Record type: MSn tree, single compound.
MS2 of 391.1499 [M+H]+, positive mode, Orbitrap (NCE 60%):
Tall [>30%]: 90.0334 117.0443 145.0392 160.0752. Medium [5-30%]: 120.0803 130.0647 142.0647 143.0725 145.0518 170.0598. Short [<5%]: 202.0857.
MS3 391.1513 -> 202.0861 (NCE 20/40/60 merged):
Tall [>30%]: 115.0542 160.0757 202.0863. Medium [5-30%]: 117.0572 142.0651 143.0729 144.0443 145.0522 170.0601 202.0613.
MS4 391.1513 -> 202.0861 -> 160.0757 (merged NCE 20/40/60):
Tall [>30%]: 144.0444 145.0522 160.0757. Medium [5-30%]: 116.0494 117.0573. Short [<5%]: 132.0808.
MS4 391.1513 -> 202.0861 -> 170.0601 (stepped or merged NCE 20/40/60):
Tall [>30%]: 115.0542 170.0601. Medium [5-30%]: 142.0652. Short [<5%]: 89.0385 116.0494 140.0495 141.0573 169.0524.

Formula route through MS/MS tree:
C20H19N6O3+ -(C8H7N5O)-> C12H12NO2+ -(C2H2O)-> C10H10NO+
C20H19N6O3+ -(C8H7N5O)-> C12H12NO2+ -(CH4O)-> C11H8NO+
Q: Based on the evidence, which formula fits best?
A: C20H18N6O3
Q: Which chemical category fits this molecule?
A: Benzenoids > Benzene and substituted derivatives
Q: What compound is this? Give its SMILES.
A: COC(=O)C(Cc1c[nH]c2ccccc12)NC(=O)c1ccccc1-n1cnnn1
